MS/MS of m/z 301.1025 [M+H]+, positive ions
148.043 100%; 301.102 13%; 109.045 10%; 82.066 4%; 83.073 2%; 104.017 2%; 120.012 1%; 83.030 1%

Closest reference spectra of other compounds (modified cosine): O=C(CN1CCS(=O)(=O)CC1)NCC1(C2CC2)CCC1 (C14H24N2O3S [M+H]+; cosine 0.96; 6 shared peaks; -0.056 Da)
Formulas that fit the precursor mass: C13H17FN2O3S (+2.8 ppm), C15H15F3O3 (-7.0 ppm), C11H21ClO7 (-7.9 ppm), C10H21FN2O3S2 (-8.5 ppm), C14H18FO4P (+8.5 ppm); 47 CHNOPSFCl formulas within 10 ppm
Determine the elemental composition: C13H17FN2O3S
What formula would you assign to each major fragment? 148.043 C5H10NO2S+; 109.045 C7H6F+; 82.066 C5H8N+
Neutral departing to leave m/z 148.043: C8H8FNO
Degree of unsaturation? 6
Substructure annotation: amide, sulfone, tertiary amine, benzene ring, aryl fluoride
Compound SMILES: O=C(CN1CCS(=O)(=O)CC1)NCc1ccccc1F
Instrument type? Bruker timsTOF Pro 2
Energy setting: 20/40/60 eV combined
